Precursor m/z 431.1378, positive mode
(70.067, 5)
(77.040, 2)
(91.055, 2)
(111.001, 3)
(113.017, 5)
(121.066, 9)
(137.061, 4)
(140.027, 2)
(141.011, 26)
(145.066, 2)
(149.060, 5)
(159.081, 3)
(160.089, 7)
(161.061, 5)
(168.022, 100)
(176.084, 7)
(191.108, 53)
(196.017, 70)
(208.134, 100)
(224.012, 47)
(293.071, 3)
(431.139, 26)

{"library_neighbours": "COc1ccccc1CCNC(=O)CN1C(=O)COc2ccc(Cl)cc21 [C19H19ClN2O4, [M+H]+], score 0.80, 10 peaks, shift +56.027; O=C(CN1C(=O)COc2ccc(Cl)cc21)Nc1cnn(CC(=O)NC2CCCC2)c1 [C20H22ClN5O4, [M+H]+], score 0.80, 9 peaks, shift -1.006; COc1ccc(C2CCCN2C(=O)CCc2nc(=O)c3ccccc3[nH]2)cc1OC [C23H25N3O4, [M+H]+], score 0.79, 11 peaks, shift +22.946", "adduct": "[M+H]+", "candidate_formulas": "C22H23ClN2O5 (+2.3 ppm), C17H23FN4O6S (-4.0 ppm), C16H32ClN2O3PS2 (+5.8 ppm), C19H14F4N8 (+6.4 ppm), C15H28FN2O7PS (-7.8 ppm); 244 CHNOPSFCl formulas within 10 ppm", "formula": "C22H23ClN2O5", "fragments": "208.134 C12H18NO2+, 196.017 C9H7ClNO2+, 168.022 C8H7ClNO+", "groups": "amide; lactam; methoxy; benzene ring; pyrrolidine; aryl chloride", "smiles": "COc1ccc(OC)c(C2CCCN2C(=O)CN2C(=O)COc3ccc(Cl)cc32)c1", "instrument": "Bruker timsTOF Pro 2", "collision_energy": "20/40/60 eV combined", "ccs": "192.0"}
